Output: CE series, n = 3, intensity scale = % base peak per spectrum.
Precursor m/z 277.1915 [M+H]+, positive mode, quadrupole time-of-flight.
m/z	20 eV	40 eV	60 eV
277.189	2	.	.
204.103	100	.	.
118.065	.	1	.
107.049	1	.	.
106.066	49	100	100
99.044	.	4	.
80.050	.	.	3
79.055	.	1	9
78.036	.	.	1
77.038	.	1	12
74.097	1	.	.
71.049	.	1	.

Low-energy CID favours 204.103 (C12H14NO2+), whereas high-energy CID favours 106.066 (C7H8N+).
Fragments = 204.103 C12H14NO2+; 106.066 C7H8N+; 77.038 C6H5+
Formula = C16H24N2O2
Smiles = CCN(CC)Cc1ccc(NC(=O)C2CCOC2)cc1
